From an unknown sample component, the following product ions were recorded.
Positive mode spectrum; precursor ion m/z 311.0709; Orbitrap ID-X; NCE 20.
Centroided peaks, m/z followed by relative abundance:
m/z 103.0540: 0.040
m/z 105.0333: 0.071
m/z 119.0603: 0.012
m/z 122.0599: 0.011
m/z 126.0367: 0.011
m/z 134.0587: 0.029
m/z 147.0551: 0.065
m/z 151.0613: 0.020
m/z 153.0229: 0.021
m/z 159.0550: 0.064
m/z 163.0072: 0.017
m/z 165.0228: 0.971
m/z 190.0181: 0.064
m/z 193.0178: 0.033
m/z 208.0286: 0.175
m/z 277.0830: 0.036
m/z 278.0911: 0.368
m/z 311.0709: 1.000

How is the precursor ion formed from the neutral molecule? [M+H]+
So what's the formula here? C14H10N6OS
Which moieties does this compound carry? thioether; benzene ring; imidazole; pyrimidine
Structure, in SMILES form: c1ccc(-c2nnc(CSc3ncnc4nc[nH]c34)o2)cc1
Name: 6-{[(5-phenyl-1,3,4-oxadiazol-2-yl)methyl]sulfanyl}-9H-purine
